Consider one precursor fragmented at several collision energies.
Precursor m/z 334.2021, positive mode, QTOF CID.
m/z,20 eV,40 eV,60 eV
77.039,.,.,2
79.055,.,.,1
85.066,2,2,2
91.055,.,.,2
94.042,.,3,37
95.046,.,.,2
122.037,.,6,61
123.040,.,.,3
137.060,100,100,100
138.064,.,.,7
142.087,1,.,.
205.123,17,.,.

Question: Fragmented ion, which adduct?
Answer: [M+H]+
Question: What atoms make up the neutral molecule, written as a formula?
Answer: C19H27NO4
Question: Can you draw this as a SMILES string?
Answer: C(=O)(NCc1ccc(OC2CCCC2)c(OC)c1)C1CCCCO1
Question: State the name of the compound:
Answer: N-{[4-(cyclopentyloxy)-3-methoxyphenyl]methyl}oxane-2-carboxamide
